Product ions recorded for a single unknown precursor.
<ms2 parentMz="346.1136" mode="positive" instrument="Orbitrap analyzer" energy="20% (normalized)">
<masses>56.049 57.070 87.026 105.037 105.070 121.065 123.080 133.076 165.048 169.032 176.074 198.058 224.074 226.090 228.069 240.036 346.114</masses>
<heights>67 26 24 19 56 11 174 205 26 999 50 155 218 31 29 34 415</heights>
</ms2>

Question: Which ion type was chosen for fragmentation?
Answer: [M+H]+
Question: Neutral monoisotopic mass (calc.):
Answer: 345.1069
Question: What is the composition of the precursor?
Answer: C15H24NO4S2+
Question: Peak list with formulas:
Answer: 240.036 C7H14NO4S2+; 226.090 C11H16NO2S+; 224.074 C11H14NO2S+; 198.058 C9H12NO2S+; 176.074 C7H14NO2S+; 169.032 C8H9O2S+; 105.070 C8H9+; 56.049 C3H6N+
Question: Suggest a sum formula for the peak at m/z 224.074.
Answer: C11H14NO2S+
Question: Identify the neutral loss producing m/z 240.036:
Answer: C8H10
Question: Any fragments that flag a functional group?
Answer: 57.070 = butyl cation
Question: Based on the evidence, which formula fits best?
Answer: C15H23NO4S2
Question: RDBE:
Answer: 5
Question: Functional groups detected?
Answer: sulfonamide; benzene ring
Question: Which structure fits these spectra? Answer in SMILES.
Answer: Cc1ccc(C)c(S(=O)(=O)N2CC(S(=O)(=O)CC(C)C)C2)c1
